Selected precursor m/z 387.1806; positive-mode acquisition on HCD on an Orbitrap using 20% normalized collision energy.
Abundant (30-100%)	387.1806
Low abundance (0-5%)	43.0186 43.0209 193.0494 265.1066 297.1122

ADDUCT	[M+H]+
FORMULA	C22H26O6
RDBE	10
SMILES	COc1cc(OC)c2c(c1CC(O)C(C)(C)O)OC(c1ccccc1)CC2=O
